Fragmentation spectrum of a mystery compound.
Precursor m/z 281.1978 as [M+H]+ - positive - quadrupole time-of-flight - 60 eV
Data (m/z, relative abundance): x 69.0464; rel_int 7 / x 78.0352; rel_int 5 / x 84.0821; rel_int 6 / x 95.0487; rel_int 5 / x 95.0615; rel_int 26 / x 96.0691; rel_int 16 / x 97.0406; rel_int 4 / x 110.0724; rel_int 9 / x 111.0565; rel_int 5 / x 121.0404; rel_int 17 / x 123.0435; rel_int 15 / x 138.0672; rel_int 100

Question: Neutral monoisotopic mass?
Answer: 280.1899
Question: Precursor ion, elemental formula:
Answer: C14H25N4O2+
Question: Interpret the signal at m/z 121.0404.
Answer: C6H5N2O+
Question: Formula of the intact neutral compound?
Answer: C14H24N4O2
Question: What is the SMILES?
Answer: Cc1nn(C(C)C)c(C)c1NC(=O)N1CCCC1CO
